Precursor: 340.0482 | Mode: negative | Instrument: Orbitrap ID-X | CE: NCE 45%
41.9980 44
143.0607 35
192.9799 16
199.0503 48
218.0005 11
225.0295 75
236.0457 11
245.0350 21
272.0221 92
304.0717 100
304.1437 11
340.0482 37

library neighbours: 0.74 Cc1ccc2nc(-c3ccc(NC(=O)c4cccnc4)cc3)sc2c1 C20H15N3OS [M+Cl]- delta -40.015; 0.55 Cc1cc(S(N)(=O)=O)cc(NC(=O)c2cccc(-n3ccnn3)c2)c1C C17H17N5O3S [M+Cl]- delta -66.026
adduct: [M-H]-
candidate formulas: C9H17FN5O2PS2 (+2.8 ppm), C18H15NO2S2 (+3.1 ppm), C10H16F5NO2S2 (+3.6 ppm), C17H12ClN3O3 (-3.6 ppm), C12H9F2N5O5 (-5.0 ppm); 50 CHNOPSFCl formulas within 5 ppm
formula: C17H12ClN3O3
fragments: 304.0717 C17H10N3O3-, 272.0221 C13H7ClN3O2-, 225.0295 C12H5N2O3-, 199.0503 C11H7N2O2-, 41.9980 CNO-
neutral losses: ClH (hydrogen chloride) to 304.0717
diagnostic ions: 41.9980 = cyanate
smiles: O=C(Nc1ccc(NC(=O)c2ccco2)c(Cl)c1)c1cccnc1
